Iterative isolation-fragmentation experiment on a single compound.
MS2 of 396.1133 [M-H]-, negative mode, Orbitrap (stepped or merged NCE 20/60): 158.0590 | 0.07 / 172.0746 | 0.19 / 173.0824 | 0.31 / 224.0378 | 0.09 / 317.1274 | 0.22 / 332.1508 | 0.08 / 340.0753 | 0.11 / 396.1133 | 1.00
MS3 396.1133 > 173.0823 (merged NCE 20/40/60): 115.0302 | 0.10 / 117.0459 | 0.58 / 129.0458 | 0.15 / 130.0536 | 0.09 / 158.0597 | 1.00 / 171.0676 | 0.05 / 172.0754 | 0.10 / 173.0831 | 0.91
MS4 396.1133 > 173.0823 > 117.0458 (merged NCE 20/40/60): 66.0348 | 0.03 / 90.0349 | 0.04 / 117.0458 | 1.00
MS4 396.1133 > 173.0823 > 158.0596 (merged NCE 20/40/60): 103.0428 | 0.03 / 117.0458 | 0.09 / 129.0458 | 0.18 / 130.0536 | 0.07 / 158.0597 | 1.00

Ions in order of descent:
C19H18N5O3S- -(C10H9NO3S)-> C9H9N4- -(C2H4N2)-> C7H5N2-
C19H18N5O3S- -(C10H9NO3S)-> C9H9N4- -(CH3)-> C8H6N4-
Suggest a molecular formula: C19H19N5O3S. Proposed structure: Cn1cnnc1-c1ccc(NS(=O)(=O)c2ccc(N3CCCC3=O)cc2)cc1.
